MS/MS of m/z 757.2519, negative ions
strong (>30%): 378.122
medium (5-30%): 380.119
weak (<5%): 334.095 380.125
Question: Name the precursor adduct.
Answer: [2M-H]-
Question: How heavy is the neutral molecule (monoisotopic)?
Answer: 379.1299
Question: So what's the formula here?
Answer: C18H22ClN3O4
Question: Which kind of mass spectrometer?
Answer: Bruker timsTOF Pro 2
Question: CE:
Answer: 20 eV
Question: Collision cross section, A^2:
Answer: 264.8
